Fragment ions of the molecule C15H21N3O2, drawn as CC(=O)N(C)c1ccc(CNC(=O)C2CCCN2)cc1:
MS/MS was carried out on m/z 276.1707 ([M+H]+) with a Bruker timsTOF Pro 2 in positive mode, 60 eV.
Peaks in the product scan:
major: [120.0814 [C8H10N+]]
moderate: [77.0393 [C6H5+]; 91.0551 [C7H7+]; 119.0741 [C8H9N+]]
minor: [70.0658 [C4H8N+]]
Collision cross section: 159.5
